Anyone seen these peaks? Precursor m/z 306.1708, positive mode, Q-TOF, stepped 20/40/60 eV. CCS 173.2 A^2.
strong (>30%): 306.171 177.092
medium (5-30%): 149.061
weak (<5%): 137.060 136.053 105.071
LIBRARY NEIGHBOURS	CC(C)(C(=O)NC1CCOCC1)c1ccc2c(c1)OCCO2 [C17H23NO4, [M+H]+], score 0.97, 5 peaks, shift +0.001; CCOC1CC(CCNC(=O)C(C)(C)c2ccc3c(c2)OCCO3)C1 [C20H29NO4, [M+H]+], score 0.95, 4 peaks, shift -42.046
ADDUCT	[M+H]+
NEUTRAL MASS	305.1627
FORMULA	C17H23NO4
PRECURSOR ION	C17H24NO4+
SMILES	CC(C)(C(=O)NC1CCCOC1)c1ccc2c(c1)OCCO2
NAME	2-(2,3-dihydro-1,4-benzodioxin-6-yl)-2-methyl-N-(oxan-3-yl)propanamide
